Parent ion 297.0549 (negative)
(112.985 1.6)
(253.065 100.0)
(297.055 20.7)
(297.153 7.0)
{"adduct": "[M-H]-", "neutral_mass": "298.0623", "formula": "C12H14N2O5S", "fragments": "253.065 C11H13N2O3S-", "neutral_losses": "CO2 (carbon dioxide) to 253.065", "smiles": "O=C(NC1CCCS(=O)(=O)C1)c1ccc(C(=O)O)nc1", "instrument": "Orbitrap ID-X", "collision_energy": "NCE 20"}
